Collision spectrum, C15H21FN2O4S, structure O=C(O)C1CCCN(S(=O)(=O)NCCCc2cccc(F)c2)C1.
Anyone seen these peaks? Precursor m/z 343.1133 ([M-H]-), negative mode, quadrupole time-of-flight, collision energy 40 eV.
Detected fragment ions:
  94.992:39 <H3N2O2S->
  110.062:148 <C6H8NO->
  127.088:24
  128.072:999 <C6H10NO2->
  190.017:51 <C6H8NO4S->
  194.099:109
  231.061:137 <C9H12FN2O2S->
  263.157:190
  343.114:38 <C15H20FN2O4S->
